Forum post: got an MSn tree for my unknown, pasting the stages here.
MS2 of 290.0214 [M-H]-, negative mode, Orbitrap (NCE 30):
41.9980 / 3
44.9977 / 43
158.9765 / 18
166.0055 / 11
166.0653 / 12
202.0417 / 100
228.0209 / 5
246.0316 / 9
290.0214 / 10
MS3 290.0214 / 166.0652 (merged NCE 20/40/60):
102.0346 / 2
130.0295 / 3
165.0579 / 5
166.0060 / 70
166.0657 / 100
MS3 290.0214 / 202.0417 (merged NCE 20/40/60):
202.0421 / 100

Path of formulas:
C14H9ClNO4-, minus C2HClO4 gives C12H8N-
C14H9ClNO4-, minus C2O4 gives C12H9ClN-
Candidate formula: C14H10ClNO4
Assigned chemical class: Benzenoids > Benzene and substituted derivatives > Benzoic acids and derivatives
Canonical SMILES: O=C(O)c1ccccc1Nc1cc(Cl)ccc1C(=O)O
Name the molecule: Lobenzarit
